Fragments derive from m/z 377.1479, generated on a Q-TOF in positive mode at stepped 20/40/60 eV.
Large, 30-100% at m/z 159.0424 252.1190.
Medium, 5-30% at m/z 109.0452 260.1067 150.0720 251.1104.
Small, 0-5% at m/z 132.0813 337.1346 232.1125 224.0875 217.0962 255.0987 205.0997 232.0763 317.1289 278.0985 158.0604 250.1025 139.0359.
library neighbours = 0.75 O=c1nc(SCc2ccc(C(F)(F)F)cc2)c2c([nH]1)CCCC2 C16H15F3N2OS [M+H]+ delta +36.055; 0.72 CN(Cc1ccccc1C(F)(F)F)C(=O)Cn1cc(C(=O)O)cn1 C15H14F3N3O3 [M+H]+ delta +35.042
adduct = [M+H]+
candidate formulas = C20H19F3N2O2 (+2.0 ppm), C18H16N8O2 (+2.7 ppm), C22H20N2O4 (-4.5 ppm), C19H27Cl2FO2 (+9.1 ppm); 114 CHNOPSFCl formulas within 10 ppm
formula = C20H19F3N2O2
fragments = 337.1346 C20H18FN2O2+; 217.0962 C12H13N2O2+; 159.0424 C8H6F3+; 132.0813 C9H10N+; 109.0452 C7H6F+
smiles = FC(F)(F)c1ccccc1CN(C)C(=O)C(=O)Nc1ccc2c(c1)CCC2
